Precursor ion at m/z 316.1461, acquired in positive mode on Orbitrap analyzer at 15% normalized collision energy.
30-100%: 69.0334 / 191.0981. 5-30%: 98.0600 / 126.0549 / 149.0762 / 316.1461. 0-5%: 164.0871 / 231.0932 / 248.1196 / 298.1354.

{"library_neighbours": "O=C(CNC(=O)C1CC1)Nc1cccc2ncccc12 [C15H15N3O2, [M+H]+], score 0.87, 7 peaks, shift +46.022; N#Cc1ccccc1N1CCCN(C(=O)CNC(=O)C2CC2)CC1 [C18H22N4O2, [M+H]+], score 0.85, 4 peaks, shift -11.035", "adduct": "[M+H]+", "formula": "C17H18FN3O2", "precursor_ion": "C17H19FN3O2+", "fragments": "248.1196 C13H15FN3O+, 191.0981 C11H12FN2+, 149.0762 C10H10F+, 98.0600 C5H8NO+, 69.0334 C4H5O+", "groups": "amide; benzene ring; aryl fluoride", "smiles": "Cc1ccc(F)cc1C1(c2noc(CNC(=O)C3CC3)n2)CC1"}
